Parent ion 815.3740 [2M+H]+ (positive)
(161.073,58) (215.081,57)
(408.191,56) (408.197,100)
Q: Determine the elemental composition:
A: C23H25N3O4
Q: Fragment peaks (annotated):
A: 408.191 C23H26N3O4+, 215.081 C12H11N2O2+
Q: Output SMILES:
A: CCOc1cc2c(cc1NC(=O)CCn1cnc3c(C)cccc3c1=O)OC(C)C2
Q: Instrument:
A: Bruker timsTOF Pro 2
Q: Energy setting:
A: 20/40/60 eV combined
Q: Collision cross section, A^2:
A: 256.4
